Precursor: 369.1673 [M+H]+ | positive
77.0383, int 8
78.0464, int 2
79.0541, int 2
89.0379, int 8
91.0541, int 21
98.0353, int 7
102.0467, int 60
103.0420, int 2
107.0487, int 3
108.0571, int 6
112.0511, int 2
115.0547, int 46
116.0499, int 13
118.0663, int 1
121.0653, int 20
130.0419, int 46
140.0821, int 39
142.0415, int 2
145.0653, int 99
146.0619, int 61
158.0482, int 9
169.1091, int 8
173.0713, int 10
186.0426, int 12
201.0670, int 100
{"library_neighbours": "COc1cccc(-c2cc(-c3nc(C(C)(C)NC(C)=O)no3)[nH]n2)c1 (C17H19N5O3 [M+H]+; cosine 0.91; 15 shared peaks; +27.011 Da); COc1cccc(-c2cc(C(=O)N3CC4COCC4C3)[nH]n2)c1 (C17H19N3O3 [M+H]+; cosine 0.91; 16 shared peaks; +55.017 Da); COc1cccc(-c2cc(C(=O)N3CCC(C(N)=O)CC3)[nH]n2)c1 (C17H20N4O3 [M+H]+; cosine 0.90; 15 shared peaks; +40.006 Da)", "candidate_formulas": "C18H20N6O3 (+0.9 ppm), C20H26F2O2S (-5.8 ppm), C15H21F5N4O (-9.6 ppm); 79 CHNOPSFCl formulas within 10 ppm", "formula": "C18H20N6O3", "fragments": "201.0670 C11H9N2O2+, 173.0713 C10H9N2O+, 169.1091 C7H13N4O+, 140.0821 C6H10N3O+, 130.0419 C7H4N3+, 91.0541 C7H7+, 89.0379 C7H5+, 77.0383 C6H5+", "smiles": "COc1cccc(-c2cc(C(=O)N3CCCC(c4nc(=O)[nH][nH]4)C3)[nH]n2)c1", "instrument": "Bruker timsTOF Pro 2", "collision_energy": "60 eV", "ccs": "194.6"}
